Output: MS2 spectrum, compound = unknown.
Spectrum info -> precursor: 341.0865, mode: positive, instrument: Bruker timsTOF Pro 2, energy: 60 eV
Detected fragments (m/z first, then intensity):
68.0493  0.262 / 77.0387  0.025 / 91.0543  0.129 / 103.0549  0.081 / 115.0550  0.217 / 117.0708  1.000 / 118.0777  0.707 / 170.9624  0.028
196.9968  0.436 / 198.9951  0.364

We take [M+H]+, so the intact neutral weighs 341.0865 - 1.0073 = 340.0792 Da.
Elemental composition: C15H21BrN2O2, +1.7 ppm, RDBE 6.
Major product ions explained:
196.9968 C9H10Br+, loss of C6H12N2O2
118.0777 C9H10+, loss of C6H12BrN2O2
117.0708 C9H9+, loss of C6H13BrN2O2
115.0550 C9H7+, loss of C6H15BrN2O2
103.0549 C8H7+, loss of C7H15BrN2O2
91.0543 C7H7+, loss of C8H15BrN2O2; benzyl/tropylium
68.0493 C4H6N+, loss of C11H16BrNO2
Here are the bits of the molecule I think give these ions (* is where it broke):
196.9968 *Cc1c(C)cc(Br)cc1C
118.0777 *Cc1c(C)cc(*)cc1C
117.0708 *Cc1c(C)cc(*)cc1C
115.0550 *Cc1c(C)cc(*)cc1C
Here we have (2S,4S)-N-[(4-bromo-2,6-dimethylphenyl)methyl]-4-methoxypyrrolidine-2-carboxamide, C15H21BrN2O2, whose SMILES is COC1CNC(C(=O)NCc2c(C)cc(Br)cc2C)C1.
